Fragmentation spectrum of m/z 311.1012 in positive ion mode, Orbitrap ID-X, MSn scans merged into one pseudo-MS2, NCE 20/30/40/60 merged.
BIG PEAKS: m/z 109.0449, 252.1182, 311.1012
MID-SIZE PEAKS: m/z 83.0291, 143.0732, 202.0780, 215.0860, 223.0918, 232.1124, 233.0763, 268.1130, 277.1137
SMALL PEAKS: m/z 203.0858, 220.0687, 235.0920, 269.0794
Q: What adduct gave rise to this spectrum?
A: [M+H]+
Q: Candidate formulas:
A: C18H15FN2S (-0.2 ppm), C10H19FN4O2S2 (+1.9 ppm), C14H24Cl2OS (+4.6 ppm); 31 CHNOPSFCl formulas within 5 ppm
Q: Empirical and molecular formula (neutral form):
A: C18H15FN2S
Q: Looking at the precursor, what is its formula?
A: C18H16FN2S+
Q: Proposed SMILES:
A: Fc1ccc(C2NC(=S)NC3=C2CCc2ccccc23)cc1
Q: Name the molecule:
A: 4-(4-fluorophenyl)-3,4,5,6-tetrahydrobenzo[h]quinazoline-2(1H)-thione
